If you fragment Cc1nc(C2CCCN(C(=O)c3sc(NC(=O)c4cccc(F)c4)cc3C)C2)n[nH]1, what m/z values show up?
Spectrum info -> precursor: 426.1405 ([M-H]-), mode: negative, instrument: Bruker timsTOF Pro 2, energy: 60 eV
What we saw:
95.0488 (3), 96.0572 (38), 108.0575 (5), 111.0151 (2), 163.0996 (9), 165.1147 (100), 234.0395 (2)
Ion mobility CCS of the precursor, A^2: 205.1
